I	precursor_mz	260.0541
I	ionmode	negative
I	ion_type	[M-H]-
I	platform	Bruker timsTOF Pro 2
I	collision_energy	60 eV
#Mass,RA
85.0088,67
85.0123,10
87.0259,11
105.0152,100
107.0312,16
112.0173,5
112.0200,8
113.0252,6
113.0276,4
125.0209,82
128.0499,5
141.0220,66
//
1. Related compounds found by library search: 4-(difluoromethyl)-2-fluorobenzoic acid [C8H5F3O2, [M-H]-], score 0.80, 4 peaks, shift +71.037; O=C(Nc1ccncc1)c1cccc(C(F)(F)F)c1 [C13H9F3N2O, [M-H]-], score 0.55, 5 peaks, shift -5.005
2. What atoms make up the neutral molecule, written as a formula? C11H10F3NO3
3. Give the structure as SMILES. CC(NC(=O)c1cc(C(F)F)ccc1F)C(=O)O
